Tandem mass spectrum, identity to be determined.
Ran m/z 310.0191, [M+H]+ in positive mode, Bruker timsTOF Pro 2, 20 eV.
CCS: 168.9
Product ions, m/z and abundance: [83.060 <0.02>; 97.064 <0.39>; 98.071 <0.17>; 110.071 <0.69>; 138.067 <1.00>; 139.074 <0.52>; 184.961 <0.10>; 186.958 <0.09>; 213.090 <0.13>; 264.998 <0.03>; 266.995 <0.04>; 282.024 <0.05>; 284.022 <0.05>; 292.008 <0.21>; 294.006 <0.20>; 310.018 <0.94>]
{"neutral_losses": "H2O (water) to 292.008", "formula": "C12H12BrN3O2", "smiles": "Cc1cc(NC(=O)COc2ccc(Br)cc2)[nH]n1"}
